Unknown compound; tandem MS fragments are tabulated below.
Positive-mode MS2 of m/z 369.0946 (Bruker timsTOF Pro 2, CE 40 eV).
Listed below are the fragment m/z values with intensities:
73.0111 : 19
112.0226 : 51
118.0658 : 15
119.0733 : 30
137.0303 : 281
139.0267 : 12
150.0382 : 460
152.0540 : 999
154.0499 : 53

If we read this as [M+H]+, the neutral should be 369.0946 - 1.0073 = 368.0873 Da.
Formula: C16H20N2O4S2, +2.4 ppm, RDBE 8 (one of 150 candidates at 10 ppm).
Assign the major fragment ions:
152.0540 C8H10NS+, loss of C8H11NO4S
150.0382 C8H8NS+, loss of C8H13NO4S
137.0303 C7H7NS+, loss of C9H14NO4S
112.0226 C5H6NS+, loss of C11H15NO4S
Product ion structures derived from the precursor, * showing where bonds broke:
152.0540 *C(c1ncc(C)s1)C1CC1
150.0382 *C(c1ncc(C)s1)C1CC1
137.0303 *c1cnc(C(*)C2CC2)s1
112.0226 *C(*)c1ncc(C)s1
The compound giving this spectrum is N-[cyclopropyl(5-methyl-1,3-thiazol-2-yl)methyl]-3,5-dimethoxybenzene-1-sulfonamide, C16H20N2O4S2, SMILES COc1cc(OC)cc(S(=O)(=O)NC(c2ncc(C)s2)C2CC2)c1.
